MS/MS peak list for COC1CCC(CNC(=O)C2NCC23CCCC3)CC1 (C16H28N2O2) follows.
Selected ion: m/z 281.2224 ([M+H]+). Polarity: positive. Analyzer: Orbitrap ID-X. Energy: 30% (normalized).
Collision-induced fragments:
idx | m/z | norm. int. | annotation
:--- | :--- | :--- | :---
1 | 67.054 | 0.02 | C5H7+
2 | 93.070 | 0.03 | C7H9+
3 | 95.086 | 1.00 | C7H11+
4 | 109.065 | 0.71 | C7H9O+
5 | 110.096 | 0.26 | C7H12N+
6 | 112.112 | 0.24 | C7H14N+
7 | 127.112 | 0.04 | C8H15O+
8 | 138.092 | 0.16 | C8H12NO+
9 | 144.138 | 0.13 | C8H18NO+
10 | 220.170 | 0.39 | C14H22NO+
11 | 232.170 | 0.03 | C15H22NO+
12 | 249.196 | 0.06 | C15H25N2O+
13 | 252.196 | 0.05 | C15H26NO2+
14 | 281.223 | 0.15 | C16H29N2O2+
